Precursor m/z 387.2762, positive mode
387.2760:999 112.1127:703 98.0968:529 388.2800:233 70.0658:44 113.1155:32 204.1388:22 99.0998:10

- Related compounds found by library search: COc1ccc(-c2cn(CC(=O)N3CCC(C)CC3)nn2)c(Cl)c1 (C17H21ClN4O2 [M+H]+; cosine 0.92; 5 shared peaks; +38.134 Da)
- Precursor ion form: [M+H]+
- Formula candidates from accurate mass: C15H34N10S (+0.2 ppm), C17H37F3N4S (-0.5 ppm), C22H34N4O2 (+1.9 ppm), C22H39FO2S (+8.9 ppm); 26 CHNOPSFCl formulas within 10 ppm
- Which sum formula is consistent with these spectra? C22H34N4O2
- Write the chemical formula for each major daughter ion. 112.1127 C7H14N+; 98.0968 C6H12N+; 70.0658 C4H8N+
- What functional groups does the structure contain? amide, tertiary amine, benzene ring, piperidine
- Give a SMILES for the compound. Cc1ccc(NC(=O)CN2CCC(C)CC2)cc1NC(=O)CN1CCCCC1
- Instrument: Bruker timsTOF Pro 2
- Energy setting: 20/40/60 eV combined
- Collision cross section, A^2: 204.0
